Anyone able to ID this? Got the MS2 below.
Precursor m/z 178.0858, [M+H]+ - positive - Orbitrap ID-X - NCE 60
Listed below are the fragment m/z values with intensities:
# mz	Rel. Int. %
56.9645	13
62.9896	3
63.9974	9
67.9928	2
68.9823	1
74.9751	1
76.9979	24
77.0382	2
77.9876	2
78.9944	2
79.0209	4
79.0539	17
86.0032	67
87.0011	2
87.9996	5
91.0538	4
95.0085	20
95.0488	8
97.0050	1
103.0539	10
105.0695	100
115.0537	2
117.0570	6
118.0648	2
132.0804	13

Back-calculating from [M+H]+, 178.0858 - 1.0073 yields a neutral mass of 177.0785 Da.
Against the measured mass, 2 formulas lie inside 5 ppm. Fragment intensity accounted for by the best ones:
C5H12ClN5 +2.3 ppm, 0%
C10H11NO2 -2.6 ppm, 51%
Anyone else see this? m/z 105.0695 fits C8H9+ from C10H11NO2 but nothing from C5H12ClN5.
Assigned: C10H11NO2; ppm error -2.6; rings + double bonds 6.
Product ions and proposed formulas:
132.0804 C9H10N+, loss of formic acid (or H2O + CO) (CH2O2)
117.0570 C8H7N+, loss of C2H5O2
105.0695 C8H9+, loss of C2H3NO2
103.0539 C8H7+, loss of glycine (C2H5NO2)
79.0539 C6H7+, loss of C4H5NO2
Structural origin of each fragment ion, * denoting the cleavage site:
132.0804 *CN1Cc2ccccc2C1
117.0570 *N1Cc2ccccc2C1
105.0695 *Cc1ccccc1C*
103.0539 *Cc1ccccc1C*
It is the C10H11NO2 compound drawn as c1ccc2c(c1)CN(CC(=O)O)C2.
